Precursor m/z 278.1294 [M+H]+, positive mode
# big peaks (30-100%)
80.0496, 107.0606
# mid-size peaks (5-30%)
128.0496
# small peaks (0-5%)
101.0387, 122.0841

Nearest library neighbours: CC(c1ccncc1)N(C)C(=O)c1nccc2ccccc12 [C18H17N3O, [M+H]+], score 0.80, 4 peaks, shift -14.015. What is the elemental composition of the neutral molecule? C17H15N3O. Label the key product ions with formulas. 128.0496 C9H6N+, 122.0841 C7H10N2+, 107.0606 C6H7N2+, 80.0496 C5H6N+. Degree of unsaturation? 12. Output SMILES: CN(Cc1ccncc1)C(=O)c1nccc2ccccc12. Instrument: Bruker timsTOF Pro 2. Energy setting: 60 eV. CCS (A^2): 170.5.
